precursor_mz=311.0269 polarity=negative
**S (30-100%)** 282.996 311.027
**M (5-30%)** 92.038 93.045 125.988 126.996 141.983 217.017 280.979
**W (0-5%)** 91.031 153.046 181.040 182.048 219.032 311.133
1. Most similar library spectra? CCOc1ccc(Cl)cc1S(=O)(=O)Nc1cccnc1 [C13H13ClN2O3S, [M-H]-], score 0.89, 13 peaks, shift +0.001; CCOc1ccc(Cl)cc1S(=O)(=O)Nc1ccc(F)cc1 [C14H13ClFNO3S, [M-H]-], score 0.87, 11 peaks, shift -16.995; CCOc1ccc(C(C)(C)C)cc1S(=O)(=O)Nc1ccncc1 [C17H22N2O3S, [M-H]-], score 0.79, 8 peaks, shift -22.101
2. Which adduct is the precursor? [M-H]-
3. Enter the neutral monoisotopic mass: 312.0335
4. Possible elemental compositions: C13H13ClN2O3S (+2.0 ppm), C10H13FO8S (+8.5 ppm), C14H3F3N6 (-9.5 ppm); 93 CHNOPSFCl formulas within 10 ppm
5. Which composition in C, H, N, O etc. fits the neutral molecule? C13H13ClN2O3S
6. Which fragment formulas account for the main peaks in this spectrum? 282.996 C11H8ClN2O3S-; 280.979 C11H6ClN2O3S-; 125.988 C6H3ClO-; 93.045 C5H5N2-; 92.038 C5H4N2-
7. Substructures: sulfonamide; benzene ring; pyridine; aryl chloride
8. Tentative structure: c1(OCC)ccc(Cl)cc1S(=O)(=O)Nc1ccncc1
9. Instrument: Bruker timsTOF Pro 2
10. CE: stepped 20/40/60 eV
11. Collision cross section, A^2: 164.3
